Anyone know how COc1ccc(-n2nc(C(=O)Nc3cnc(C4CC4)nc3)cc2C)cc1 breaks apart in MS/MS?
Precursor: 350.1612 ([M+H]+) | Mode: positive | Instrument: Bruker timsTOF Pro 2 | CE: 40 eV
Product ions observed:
- 350.162|6
- 215.082|100
- 200.058|21
- 189.103|19
- 187.087|8
- 184.063|14
- 174.079|10
- 174.055|6
- 172.064|15
- 162.067|75
- 146.061|24
- 134.036|10
Ion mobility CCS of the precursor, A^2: 190.2
